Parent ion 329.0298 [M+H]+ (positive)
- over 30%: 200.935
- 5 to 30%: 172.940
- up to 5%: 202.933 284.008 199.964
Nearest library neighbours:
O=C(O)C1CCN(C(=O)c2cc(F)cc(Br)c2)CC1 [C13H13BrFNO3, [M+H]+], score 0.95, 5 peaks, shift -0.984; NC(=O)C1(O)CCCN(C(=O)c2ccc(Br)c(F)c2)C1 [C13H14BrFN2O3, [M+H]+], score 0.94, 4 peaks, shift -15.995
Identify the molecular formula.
C13H14BrFN2O2
Output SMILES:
NC(=O)C1CCCN(C(=O)c2ccc(Br)c(F)c2)C1
Which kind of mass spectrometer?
Bruker timsTOF Pro 2
Collision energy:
40 eV
Collision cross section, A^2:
162.2
